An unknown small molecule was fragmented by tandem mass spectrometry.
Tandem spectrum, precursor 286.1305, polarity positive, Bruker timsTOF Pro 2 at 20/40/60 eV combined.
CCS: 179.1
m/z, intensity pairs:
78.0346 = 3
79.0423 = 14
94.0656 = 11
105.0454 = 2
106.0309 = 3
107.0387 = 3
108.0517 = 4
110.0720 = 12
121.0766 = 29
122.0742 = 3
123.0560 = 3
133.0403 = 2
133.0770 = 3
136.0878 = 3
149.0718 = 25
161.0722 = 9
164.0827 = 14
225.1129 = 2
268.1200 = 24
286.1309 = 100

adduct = [M+H]+
formula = C14H15N5O2
smiles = Cn1cc(N2CCC(NC(=O)c3ccncc3)C2=O)cn1
